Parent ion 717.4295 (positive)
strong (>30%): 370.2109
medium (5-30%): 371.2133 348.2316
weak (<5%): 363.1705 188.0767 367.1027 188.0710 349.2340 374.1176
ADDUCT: [2M+Na]+
FORMULA: C19H29N3O3
PRECURSOR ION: C38H58N6NaO6+
GROUPS: amide; pyrazole
SMILES: Cn1cc(C(=O)NC2CCOC3(CCOC3)C2)c(C2CCCCC2)n1
INSTRUMENT: Bruker timsTOF Pro 2
COLLISION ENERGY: 40 eV
CCS: 265.3
